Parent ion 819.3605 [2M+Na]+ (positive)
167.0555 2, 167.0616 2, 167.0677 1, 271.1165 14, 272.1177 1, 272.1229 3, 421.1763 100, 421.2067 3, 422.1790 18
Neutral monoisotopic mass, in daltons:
398.1867
Write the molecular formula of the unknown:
C20H23FN6O2
Q: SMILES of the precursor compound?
Cc1ccc(-c2noc(CCC(=O)Nc3ncn(C4CCCCC4)n3)n2)cc1F
Which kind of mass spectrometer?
Bruker timsTOF Pro 2
CE:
60 eV
CCS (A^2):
278.0
